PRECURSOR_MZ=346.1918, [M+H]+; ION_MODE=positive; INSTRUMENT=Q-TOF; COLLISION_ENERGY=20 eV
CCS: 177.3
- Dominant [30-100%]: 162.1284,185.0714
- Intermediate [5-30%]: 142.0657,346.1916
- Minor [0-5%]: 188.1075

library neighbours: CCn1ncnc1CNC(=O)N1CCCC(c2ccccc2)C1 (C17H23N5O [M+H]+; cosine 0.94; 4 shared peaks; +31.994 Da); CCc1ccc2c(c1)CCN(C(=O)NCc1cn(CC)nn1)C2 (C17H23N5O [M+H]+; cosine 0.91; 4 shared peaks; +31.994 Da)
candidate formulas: C22H23N3O (+1.2 ppm), C14H27F4N3S (-4.8 ppm), C13H30Cl2FN5 (-4.9 ppm), C11H25F2N5O5 (+6.2 ppm), C14H24FN5O4 (+9.5 ppm); 36 CHNOPSFCl formulas within 10 ppm
formula: C22H23N3O
fragments: 185.0714 C11H9N2O+, 162.1284 C11H16N+, 142.0657 C10H8N+
smiles: O=C(NCc1cccc2cccnc12)N1CCCC1Cc1ccccc1
